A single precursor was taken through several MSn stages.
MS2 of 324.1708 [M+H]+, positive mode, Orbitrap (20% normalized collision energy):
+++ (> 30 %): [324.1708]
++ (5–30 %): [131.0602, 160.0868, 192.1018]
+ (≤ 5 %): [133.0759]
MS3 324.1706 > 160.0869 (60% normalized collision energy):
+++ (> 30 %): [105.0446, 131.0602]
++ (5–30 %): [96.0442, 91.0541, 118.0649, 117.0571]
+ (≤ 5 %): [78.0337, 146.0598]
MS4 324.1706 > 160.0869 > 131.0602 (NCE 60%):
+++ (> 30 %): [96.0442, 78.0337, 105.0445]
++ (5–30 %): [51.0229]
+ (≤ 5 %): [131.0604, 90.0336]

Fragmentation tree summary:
C19H22N3O2+ -(C10H12O2)-> C9H10N3+ -(CH3N)-> C8H7N2+
FORMULA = C19H21N3O2
SMILES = COc1cc2c(cc1OC)CN(Cc1cn3ccccc3n1)CC2
